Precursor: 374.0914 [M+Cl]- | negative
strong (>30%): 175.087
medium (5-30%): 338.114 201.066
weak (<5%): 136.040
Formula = C18H17N3O4
Fragments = 338.114 C18H16N3O4-
Smiles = O1COc2ccc(NC(=O)N3c4ccccc4CC3C(=O)NC)cc21
Instrument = Orbitrap ID-X
Collision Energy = 20% (normalized)
